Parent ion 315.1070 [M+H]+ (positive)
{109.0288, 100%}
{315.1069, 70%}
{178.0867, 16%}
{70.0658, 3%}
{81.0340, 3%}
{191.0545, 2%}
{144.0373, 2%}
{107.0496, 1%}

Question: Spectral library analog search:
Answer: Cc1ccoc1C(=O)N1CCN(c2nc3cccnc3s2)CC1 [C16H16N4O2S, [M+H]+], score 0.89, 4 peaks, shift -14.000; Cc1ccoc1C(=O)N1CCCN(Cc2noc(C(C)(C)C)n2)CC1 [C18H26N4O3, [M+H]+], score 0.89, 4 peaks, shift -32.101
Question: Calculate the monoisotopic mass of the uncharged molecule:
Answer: 314.0991
Question: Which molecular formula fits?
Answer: C13H13F3N4O2
Question: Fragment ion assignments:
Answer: 178.0867 C10H12NO2+, 109.0288 C6H5O2+, 70.0658 C4H8N+
Question: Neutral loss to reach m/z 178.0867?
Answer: C3H2F3N3
Question: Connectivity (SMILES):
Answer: Cc1ccoc1C(=O)N1CCn2c(nnc2C(F)(F)F)C1C
Question: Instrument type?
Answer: Bruker timsTOF Pro 2
Question: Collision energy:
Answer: stepped 20/40/60 eV
Question: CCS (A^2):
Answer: 166.8
